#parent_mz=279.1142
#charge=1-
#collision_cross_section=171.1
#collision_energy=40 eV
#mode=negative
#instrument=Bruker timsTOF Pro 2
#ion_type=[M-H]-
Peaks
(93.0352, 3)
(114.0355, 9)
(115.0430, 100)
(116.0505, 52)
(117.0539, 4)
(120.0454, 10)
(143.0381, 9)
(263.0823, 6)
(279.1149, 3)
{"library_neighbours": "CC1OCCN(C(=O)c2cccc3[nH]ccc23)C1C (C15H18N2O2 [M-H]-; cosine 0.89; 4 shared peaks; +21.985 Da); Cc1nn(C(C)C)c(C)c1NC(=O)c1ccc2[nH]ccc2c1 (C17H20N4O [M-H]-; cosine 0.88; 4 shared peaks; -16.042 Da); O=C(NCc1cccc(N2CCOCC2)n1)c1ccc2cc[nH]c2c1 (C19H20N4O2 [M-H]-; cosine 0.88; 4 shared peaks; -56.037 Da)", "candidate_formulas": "C8H18FN6O2P (+0.7 ppm), C17H16N2O2 (+1.1 ppm), C16H21ClO2 (-5.5 ppm), C11H18F2N2O4 (-7.1 ppm), C13H22ClFO3 (-9.5 ppm); 25 CHNOPSFCl formulas within 10 ppm", "formula": "C17H16N2O2", "precursor_ion": "C17H15N2O2-", "name": "N-[(3-methoxyphenyl)methyl]-1H-indole-6-carboxamide", "smiles": "COc1cccc(CNC(=O)c2ccc3cc[nH]c3c2)c1"}
